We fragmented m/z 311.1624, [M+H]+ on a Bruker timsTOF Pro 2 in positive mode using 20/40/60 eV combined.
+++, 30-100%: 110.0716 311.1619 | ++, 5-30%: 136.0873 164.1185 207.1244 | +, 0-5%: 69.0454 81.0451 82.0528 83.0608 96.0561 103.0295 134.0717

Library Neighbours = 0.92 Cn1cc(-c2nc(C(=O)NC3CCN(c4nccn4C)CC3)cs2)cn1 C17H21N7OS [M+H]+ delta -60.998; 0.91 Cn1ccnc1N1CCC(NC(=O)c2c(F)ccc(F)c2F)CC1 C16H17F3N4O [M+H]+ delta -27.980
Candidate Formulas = C18H21F3O (+2.2 ppm), C16H18N6O (+2.9 ppm), C13H28ClN2O2P (-8.3 ppm), C15H25F3OS (-8.7 ppm), C14H28Cl2N2O (-8.9 ppm); 32 CHNOPSFCl formulas within 10 ppm
Formula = C16H18N6O
Fragments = 207.1244 C10H15N4O+, 164.1185 C9H14N3+, 136.0873 C7H10N3+, 110.0716 C5H8N3+
Smiles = Cn1ccnc1N1CCC(NC(=O)c2ccc(C#N)cn2)CC1
